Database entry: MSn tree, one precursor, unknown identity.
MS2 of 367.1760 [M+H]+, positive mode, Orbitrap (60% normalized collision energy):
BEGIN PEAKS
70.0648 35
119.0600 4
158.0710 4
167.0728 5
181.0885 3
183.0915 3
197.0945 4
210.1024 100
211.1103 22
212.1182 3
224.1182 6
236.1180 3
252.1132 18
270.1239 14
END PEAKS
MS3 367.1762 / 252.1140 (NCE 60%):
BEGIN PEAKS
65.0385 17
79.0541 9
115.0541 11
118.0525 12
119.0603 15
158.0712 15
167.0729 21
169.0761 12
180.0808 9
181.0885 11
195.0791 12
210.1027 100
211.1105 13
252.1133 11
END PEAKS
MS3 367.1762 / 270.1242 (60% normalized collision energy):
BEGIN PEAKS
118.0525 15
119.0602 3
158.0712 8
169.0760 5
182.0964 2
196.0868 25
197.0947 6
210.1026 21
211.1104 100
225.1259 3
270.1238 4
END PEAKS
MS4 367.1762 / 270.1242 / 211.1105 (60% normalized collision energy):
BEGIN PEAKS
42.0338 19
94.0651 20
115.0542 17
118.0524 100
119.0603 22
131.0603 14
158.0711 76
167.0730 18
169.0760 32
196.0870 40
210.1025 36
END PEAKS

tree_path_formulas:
C20H23N4O3+, minus C5H9NO2 gives C15H14N3O+
{"formula": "C20H22N4O3", "smiles": "Cc1nc2c3ccccc3nn2c(C)c1CCC(=O)N1CCCC1C(=O)O"}
